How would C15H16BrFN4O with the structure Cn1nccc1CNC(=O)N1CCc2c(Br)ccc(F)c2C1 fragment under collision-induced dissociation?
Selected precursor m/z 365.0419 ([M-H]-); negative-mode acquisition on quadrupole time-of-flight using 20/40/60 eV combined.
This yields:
dominant | 78.920 [Br-] 365.042 [C15H15BrFN4O-]
intermediate | 108.057 [C5H6N3-] 136.051 [C6H6N3O-] 81.046 [C4H5N2-] 227.982 [C9H8BrFN-] 345.036 [C15H14BrN4O-] 135.067 [C6H7N4-] 302.031
minor | 148.056 [C9H7FN-]
CCS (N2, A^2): 176.3
